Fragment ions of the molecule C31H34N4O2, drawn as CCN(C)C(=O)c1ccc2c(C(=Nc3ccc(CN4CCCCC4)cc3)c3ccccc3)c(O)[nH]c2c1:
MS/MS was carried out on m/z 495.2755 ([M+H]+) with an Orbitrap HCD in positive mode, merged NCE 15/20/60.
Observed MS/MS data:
- s (> 30 %): 58.029 86.060 410.186
- m (5–30 %): 104.049 220.076 221.084 248.071 307.144
- w (≤ 5 %): 192.081 222.092 246.055 249.078 279.150 281.120 367.180
